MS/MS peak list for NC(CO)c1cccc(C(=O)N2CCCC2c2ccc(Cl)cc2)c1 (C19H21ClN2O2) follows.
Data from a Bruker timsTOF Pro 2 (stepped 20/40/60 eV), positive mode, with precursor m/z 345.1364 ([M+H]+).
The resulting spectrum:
strong (>30%): 147.0451 [C9H7O2+] 328.1098 [C19H19ClNO2+]
medium (5-30%): 91.0548 [C7H7+] 119.0500 [C8H7O+] 125.0159 [C7H6Cl+] 129.0706 [C10H9+] 130.0782 [C10H10+] 165.0473 [C10H10Cl+]
weak (<5%): 115.0551 [C9H7+] 128.0627 [C10H8+] 164.0716 [C9H10NO2+] 345.1366 [C19H22ClN2O2+]
